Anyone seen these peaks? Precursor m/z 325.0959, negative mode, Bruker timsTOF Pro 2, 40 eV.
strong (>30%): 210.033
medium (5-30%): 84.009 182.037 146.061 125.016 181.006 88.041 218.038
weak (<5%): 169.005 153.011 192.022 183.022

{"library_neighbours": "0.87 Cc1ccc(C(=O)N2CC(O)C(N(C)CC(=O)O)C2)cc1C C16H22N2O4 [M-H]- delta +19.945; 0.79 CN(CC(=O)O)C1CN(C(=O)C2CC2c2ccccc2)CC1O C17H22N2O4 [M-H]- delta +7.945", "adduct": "[M-H]-", "formula": "C15H19ClN2O4", "smiles": "Cc1ccc(C(=O)N2CC(O)C(N(C)CC(=O)O)C2)cc1Cl"}
